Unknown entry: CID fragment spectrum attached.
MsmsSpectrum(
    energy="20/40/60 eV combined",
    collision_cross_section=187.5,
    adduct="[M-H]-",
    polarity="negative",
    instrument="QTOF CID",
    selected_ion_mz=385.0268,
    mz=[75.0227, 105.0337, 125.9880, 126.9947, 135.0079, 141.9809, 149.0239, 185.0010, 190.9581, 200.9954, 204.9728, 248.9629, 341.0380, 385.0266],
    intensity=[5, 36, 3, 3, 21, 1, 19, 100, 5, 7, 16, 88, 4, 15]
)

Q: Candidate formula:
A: C15H15ClN2O6S
Q: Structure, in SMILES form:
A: COc1cc(S(=O)(=O)Nc2c(C)noc2C2CC2)c(Cl)cc1C(=O)O
Q: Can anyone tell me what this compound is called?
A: 5-chloro-4-[(5-cyclopropyl-3-methyl-1,2-oxazol-4-yl)sulfamoyl]-2-methoxybenzoic acid
